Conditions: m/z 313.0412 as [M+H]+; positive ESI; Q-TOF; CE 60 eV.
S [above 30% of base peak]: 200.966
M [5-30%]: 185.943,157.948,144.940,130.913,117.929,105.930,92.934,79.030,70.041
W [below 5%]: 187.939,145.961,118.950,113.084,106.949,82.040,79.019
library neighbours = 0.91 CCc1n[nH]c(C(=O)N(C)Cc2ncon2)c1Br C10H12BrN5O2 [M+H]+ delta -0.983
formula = C10H13BrN6O
fragments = 200.966 C6H6BrN2O+, 157.948 C4H3BrN2+, 70.041 C2H4N3+
smiles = CCc1n[nH]c(C(=O)N(C)Cc2nnc[nH]2)c1Br
